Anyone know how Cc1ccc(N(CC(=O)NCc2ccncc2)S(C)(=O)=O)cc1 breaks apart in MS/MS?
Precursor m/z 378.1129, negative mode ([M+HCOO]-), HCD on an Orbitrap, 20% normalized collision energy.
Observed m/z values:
44.9977;8|63.9619;6 O2S-|78.9854;100 CH3O2S-|93.9963;5 CH4NO2S-|252.1135;3 C15H14N3O-|254.1292;39 C15H16N3O-|332.1067;44 C16H18N3O3S-
